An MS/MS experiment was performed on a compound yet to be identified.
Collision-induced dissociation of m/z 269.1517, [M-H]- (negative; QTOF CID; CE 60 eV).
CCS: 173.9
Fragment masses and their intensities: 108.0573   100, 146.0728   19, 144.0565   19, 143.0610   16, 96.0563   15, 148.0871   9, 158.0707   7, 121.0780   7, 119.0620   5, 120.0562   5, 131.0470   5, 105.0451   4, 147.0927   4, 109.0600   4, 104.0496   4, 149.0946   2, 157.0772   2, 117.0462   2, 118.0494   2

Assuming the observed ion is [M-H]-, M is 269.1517 + 1.0073 = 270.1590 Da.
Searched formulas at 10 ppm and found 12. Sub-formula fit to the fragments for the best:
C14H18N6 -1.2 ppm, 95%
C13H22N2O4 +3.8 ppm, 69%
C11H19FN6O -5.4 ppm, 78%
C13H23ClN4 -8.0 ppm, 67%
Fragment-based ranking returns C14H18N6; error = -1.2 ppm, RDBE = 9.
Fragment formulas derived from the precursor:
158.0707 C9H8N3-, loss of C5H9N3
148.0871 C8H10N3-, loss of C6H7N3
146.0728 C8H8N3-, loss of C6H9N3
144.0565 C8H6N3-, loss of C6H11N3
143.0610 C9H7N2-, loss of C5H10N4
108.0573 C5H6N3-, loss of C9H11N3
96.0563 C4H6N3-, loss of C10H11N3
Likely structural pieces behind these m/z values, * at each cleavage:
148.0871 *N(*)c1ncnc2c1CCCC2
146.0728 *N(*)c1ncnc2c1CCCC2
144.0565 *N(*)c1ncnc2c1CCCC2
96.0563 *C(*)c1n[nH]c(C)n1
Pretty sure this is Cc1nc(C2CN(c3ncnc4c3CCCC4)C2)n[nH]1 - formula checks out as C14H18N6.
